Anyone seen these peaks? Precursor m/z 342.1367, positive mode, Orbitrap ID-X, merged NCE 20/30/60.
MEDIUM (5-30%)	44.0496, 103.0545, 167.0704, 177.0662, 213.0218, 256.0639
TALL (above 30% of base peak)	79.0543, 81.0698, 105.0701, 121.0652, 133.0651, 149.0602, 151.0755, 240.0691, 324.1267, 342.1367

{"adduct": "[M+H]+", "formula": "C16H23NO5S", "smiles": "Cc1cc(C(=O)O)cc(S(=O)(=O)N(C)CC2CCCOC2)c1C"}
